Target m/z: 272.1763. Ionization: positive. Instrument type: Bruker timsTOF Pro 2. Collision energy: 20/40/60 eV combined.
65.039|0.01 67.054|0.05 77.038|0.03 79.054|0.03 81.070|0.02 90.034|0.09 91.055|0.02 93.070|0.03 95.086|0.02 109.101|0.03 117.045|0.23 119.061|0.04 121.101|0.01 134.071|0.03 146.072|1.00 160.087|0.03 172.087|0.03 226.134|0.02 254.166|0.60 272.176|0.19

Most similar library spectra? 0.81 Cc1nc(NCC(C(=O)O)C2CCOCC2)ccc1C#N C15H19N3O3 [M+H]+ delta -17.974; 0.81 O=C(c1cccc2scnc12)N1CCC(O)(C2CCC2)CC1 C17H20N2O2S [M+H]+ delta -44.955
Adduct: [M+H]+
Write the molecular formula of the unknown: C16H21N3O
State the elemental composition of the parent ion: C16H22N3O+
Peak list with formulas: 254.166 C16H20N3+; 146.072 C8H8N3+; 117.045 C7H5N2+; 90.034 C6H4N+; 67.054 C5H7+
Can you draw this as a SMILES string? Cc1nc(N2CCC3(O)CCCCC3C2)ccc1C#N
Library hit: 6-(4a-hydroxy-decahydroisoquinolin-2-yl)-2-methylpyridine-3-carbonitrile
